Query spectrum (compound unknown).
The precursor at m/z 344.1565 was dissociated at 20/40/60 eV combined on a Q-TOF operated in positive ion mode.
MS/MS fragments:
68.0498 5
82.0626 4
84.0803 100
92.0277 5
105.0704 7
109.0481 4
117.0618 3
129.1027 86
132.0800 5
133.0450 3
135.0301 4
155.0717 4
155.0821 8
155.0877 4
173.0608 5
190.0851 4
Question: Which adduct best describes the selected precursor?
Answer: [M+H]+
Question: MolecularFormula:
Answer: C16H20F3N3O2
Question: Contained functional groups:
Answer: lactam, urea, benzene ring, trifluoromethyl
Question: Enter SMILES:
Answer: C(=O)(NCC(c1ccccc1)C(F)(F)F)NC1CCCCNC1=O
